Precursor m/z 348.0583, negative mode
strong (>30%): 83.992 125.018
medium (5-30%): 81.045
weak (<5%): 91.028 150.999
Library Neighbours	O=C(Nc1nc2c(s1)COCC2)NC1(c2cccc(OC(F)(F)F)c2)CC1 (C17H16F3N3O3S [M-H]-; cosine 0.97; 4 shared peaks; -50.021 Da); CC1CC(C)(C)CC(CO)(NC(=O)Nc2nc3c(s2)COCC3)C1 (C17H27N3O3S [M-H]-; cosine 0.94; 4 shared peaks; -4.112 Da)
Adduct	[M-H]-
Candidate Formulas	C16H16ClN3O2S (+1.1 ppm), C13H14ClF2N3O4 (+4.3 ppm), C11H22ClFNO4PS (-6.9 ppm), C18H14ClF2NO2 (-7.3 ppm); 104 CHNOPSFCl formulas within 10 ppm
Formula	C16H16ClN3O2S
Smiles	O=C(Nc1nc2c(s1)COCC2)NC1(c2cccc(Cl)c2)CC1
Instrument	Bruker timsTOF Pro 2
Collision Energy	60 eV
Ccs	188.6
